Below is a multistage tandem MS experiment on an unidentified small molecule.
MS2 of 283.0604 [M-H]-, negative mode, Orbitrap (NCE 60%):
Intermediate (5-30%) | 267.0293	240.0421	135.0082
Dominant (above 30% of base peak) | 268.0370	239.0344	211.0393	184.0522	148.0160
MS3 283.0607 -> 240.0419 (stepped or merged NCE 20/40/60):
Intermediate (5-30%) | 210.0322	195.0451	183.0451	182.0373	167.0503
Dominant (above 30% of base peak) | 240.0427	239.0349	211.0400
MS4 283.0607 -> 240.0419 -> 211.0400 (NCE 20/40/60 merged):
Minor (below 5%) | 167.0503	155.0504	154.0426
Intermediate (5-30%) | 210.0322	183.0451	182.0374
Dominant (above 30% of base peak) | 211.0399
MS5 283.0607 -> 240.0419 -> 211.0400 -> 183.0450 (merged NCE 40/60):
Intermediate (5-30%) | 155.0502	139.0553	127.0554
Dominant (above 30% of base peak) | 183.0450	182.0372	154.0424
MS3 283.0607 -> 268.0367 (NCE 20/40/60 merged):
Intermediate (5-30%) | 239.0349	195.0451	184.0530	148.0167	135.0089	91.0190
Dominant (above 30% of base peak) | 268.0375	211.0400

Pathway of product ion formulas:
C16H11O5- -(C2H3O)-> C14H8O4- -(CHO)-> C13H7O3- -(CO)-> C12H7O2-
C16H11O5- -(CH3)-> C15H8O5-
Question: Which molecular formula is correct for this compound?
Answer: C16H12O5
Question: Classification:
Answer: Phenylpropanoids and polyketides > Isoflavonoids
Question: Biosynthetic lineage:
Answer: Shikimates and Phenylpropanoids; Isoflavonoids; Isoflavones
Question: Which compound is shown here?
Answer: 3'-Methoxydaidzein
Question: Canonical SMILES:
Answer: COc1cc(-c2coc3cc(O)ccc3c2=O)ccc1O
